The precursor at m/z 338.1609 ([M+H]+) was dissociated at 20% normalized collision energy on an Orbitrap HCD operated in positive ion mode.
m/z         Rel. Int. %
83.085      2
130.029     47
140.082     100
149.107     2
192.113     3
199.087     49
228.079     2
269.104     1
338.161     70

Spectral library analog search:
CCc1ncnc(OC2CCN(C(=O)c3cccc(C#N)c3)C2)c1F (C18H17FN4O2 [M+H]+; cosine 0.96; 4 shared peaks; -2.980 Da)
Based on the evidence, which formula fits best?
C18H19N5O2
Top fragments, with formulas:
199.087 C12H11N2O+; 140.082 C6H10N3O+; 130.029 C8H4NO+
Any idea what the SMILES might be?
CN(C)c1ccc(OC2CCN(C(=O)c3cccc(C#N)c3)C2)nn1
